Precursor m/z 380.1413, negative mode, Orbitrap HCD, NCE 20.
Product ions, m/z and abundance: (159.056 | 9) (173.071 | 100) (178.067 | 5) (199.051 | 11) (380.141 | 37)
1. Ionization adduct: [M-H]-
2. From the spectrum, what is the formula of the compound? C21H20FN3O3
3. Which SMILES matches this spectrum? COc1cc2c(cc1F)CCC2NC(=O)Cn1c(C)nc2ccccc2c1=O
